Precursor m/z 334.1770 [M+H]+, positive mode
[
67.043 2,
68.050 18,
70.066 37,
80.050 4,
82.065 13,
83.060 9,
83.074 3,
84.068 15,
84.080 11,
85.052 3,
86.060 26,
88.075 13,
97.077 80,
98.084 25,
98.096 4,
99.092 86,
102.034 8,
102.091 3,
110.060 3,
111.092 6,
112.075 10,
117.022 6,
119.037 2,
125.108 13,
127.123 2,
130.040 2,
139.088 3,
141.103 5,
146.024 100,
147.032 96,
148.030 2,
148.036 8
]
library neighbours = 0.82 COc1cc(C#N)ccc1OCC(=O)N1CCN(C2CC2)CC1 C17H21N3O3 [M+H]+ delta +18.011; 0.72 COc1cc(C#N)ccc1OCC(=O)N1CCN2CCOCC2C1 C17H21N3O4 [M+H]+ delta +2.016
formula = C17H23N3O4
fragments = 147.032 C8H5NO2+; 146.024 C8H4NO2+; 99.092 C5H11N2+; 97.077 C5H9N2+; 86.060 C4H8NO+; 84.068 C4H8N2+; 70.066 C4H8N+; 68.050 C4H6N+
name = 4-{2-[4-(2-hydroxypropyl)piperazin-1-yl]-2-oxoethoxy}-3-methoxybenzonitrile
smiles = COc1cc(C#N)ccc1OCC(=O)N1CCN(CC(C)O)CC1
instrument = Bruker timsTOF Pro 2
collision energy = 60 eV
ccs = 183.5
